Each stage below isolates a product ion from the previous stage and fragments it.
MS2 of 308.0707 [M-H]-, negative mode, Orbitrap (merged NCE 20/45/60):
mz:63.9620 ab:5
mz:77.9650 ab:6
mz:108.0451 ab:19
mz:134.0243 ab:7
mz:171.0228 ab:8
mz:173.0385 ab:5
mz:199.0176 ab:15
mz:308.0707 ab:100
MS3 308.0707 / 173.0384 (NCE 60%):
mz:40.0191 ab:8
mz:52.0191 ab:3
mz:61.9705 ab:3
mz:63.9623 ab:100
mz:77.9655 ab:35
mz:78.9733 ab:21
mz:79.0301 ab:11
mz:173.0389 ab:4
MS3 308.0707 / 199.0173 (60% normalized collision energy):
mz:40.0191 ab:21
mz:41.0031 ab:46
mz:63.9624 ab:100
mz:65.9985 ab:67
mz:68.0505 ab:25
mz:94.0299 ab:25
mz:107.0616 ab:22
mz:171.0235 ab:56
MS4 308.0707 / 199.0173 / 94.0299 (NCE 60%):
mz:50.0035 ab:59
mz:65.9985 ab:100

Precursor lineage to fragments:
C13H14N3O4S-, minus C7H5NO2 gives C6H9N2O2S-
C13H14N3O4S-, minus C6H7NO gives C7H7N2O3S-, minus C2H3NO2S gives C5H4NO-
Formula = C13H15N3O4S
Smiles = CC1=NS(=O)(=O)NC(C)=C1CC(=O)Nc1cccc(O)c1
